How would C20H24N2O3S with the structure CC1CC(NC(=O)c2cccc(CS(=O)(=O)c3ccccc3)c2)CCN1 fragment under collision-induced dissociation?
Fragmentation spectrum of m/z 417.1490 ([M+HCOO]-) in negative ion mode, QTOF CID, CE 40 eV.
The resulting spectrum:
[
[371.1423,999] "C20H23N2O3S-"
[307.1822,103]
[305.1668,109]
[231.0480,297] "C13H11O2S-"
[230.1423,321]
[167.0862,33]
[165.0698,49]
[141.0011,423] "C6H5O2S-"
]
CCS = 190.8
